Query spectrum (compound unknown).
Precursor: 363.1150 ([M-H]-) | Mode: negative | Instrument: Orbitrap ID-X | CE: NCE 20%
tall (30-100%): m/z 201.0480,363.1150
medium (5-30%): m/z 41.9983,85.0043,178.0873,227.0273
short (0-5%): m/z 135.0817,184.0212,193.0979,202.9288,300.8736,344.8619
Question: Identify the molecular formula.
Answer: C18H18F2N2O4
Question: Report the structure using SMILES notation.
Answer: Fc1cc(F)cc(C(O)C(=O)NNC(=O)c2ccc(O)c(C)c2CC)c1
